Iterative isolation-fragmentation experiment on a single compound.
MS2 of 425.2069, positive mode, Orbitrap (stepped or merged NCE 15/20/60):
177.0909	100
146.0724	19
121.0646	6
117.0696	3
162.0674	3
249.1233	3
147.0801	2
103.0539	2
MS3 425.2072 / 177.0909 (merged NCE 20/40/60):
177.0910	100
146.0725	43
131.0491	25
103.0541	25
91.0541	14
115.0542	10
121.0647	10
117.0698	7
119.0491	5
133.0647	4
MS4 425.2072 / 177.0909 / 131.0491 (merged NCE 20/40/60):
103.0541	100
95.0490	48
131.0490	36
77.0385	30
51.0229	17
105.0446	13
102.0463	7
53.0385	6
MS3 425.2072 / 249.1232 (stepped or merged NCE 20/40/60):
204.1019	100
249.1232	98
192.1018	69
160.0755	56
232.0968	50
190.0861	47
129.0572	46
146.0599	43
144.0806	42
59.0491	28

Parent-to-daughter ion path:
C24H29N2O5+, minus C13H16N2O3 gives C11H13O2+, minus C2H6O gives C9H7O+
C24H29N2O5+, minus C11H12O2 gives C13H17N2O3+
{"adduct": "[M+H]+", "formula": "C24H28N2O5", "smiles": "C1CC(NC(=O)COc2cccc3c2ccn3CCOC)c2cc(OC)c(OC)cc21"}
